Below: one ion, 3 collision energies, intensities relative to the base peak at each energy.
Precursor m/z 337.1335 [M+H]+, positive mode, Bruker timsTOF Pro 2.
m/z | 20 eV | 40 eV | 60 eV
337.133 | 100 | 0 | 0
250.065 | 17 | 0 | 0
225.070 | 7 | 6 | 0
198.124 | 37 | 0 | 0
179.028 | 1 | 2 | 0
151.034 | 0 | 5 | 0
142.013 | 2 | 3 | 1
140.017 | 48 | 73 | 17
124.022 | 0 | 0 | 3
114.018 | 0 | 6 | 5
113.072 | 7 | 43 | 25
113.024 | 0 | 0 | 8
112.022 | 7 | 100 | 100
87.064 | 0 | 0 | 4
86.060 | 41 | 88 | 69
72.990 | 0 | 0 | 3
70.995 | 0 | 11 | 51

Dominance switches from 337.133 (C15H21N4O3S+) to 112.022 (C5H6NS+) across the collision energy range.
1. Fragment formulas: 198.124 C9H16N3O2+, 140.017 C6H6NOS+, 113.072 C5H9N2O+, 112.022 C5H6NS+, 86.060 C4H8NO+
2. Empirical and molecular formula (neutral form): C15H20N4O3S
3. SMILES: Cc1nc(CC(=O)N2CCOCC2c2nnc(C(C)C)o2)cs1
